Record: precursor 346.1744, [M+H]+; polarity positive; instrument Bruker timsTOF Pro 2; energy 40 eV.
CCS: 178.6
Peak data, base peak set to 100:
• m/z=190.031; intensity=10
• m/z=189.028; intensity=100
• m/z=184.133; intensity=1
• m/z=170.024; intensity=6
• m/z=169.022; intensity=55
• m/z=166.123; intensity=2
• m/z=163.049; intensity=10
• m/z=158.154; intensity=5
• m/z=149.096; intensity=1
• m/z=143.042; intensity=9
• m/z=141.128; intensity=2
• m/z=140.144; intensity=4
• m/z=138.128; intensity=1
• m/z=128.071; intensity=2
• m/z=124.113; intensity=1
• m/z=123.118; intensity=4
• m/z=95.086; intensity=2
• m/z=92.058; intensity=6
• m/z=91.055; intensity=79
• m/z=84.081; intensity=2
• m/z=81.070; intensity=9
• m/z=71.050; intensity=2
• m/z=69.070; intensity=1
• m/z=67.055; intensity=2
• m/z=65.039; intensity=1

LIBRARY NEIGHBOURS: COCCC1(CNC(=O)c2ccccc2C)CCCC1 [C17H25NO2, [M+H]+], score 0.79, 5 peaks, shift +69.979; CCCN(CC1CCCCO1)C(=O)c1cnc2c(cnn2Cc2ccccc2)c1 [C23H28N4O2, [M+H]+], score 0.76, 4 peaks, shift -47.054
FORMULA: C16H22F3N3O2
FRAGMENTS: 189.028 C7H4F3N2O+; 163.049 C6H6F3N2+; 158.154 C9H20NO+; 140.144 C9H18N+; 123.118 C9H15+; 81.070 C6H9+
SMILES: CC(C)CC1(CO)CCCN1C(=O)Nc1ccc(C(F)(F)F)nc1
